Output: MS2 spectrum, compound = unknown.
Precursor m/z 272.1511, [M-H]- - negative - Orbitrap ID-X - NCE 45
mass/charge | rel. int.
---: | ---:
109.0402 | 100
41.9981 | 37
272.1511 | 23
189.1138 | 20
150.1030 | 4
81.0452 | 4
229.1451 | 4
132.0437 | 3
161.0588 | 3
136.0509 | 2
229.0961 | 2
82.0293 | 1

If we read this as [M-H]-, the neutral should be 272.1511 + 1.0073 = 273.1584 Da.
5 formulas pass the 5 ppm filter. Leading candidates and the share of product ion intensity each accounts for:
C14H19N5O -2.1 ppm, 100%
C9H19F4N5 +2.6 ppm, 2%
C13H23NO5 +2.8 ppm, 21%
C6H21ClFN9 -3.2 ppm, 3%
No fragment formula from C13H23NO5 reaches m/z 109.0402, yet C14H19N5O explains it as C5H5N2O-.
Fragment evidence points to C14H19N5O; deviation -2.1 ppm, 8 rings plus double bonds.
So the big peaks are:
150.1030 C8H12N3-, loss of C6H6N2O
109.0402 C5H5N2O-, loss of C9H13N3
81.0452 C4H5N2-, loss of C10H13N3O
41.9981 CNO-, loss of C13H18N4; cyanate
Possible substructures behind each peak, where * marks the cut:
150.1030 *Nc1cc(CC(C)C)ncn1
109.0402 *c1nc(C)cc(=O)[nH]1
81.0452 *c1cc(*)ncn1
Correct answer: c1(CNc2cc(CC(C)C)ncn2)nc(C)cc(=O)[nH]1 with formula C14H19N5O
